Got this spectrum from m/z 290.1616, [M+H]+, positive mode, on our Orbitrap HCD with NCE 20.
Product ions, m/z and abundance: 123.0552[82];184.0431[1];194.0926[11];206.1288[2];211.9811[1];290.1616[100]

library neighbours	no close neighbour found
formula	C14H19N5O2
precursor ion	C14H20N5O2+
name	1-(1,3-dimethyl-1H-pyrazole-5-carbonyl)-4-(3-methyl-1,2,4-oxadiazol-5-yl)piperidine
smiles	n1(C)nc(C)cc1C(=O)N1CCC(c2nc(C)no2)CC1
